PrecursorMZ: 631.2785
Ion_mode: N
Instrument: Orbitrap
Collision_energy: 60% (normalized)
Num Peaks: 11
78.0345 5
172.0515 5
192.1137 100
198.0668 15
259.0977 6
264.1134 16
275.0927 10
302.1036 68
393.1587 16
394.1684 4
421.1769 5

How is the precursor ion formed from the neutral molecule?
[M+HCOO]-
Neutral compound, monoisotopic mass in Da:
586.2805
Q: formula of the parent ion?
C35H35N8O4-
Top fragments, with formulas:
421.1769 C25H21N6O-, 394.1684 C24H20N5O-, 302.1036 C17H12N5O-, 275.0927 C16H11N4O-, 264.1134 C16H14N3O-, 192.1137 C10H14N3O-, 78.0345 C5H4N-
Which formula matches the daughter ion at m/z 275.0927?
C16H11N4O-
The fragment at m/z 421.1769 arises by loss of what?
C10H14N2O3
Proposed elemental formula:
C34H34N8O2
What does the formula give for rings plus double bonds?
22
So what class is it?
Benzenoids > Benzene and substituted derivatives > Anilides
Key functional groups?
amide; tertiary amine; aniline nitrogen; benzene ring; pyridine; pyrimidine
Canonical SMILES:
Cc1ccc(NC(=O)c2ccc(CN(CCN(C)C)C(=O)c3cccnc3)cc2)cc1Nc1nccc(-c2cccnc2)n1
Identity:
PDGFRalpha kinase inhibitor 1
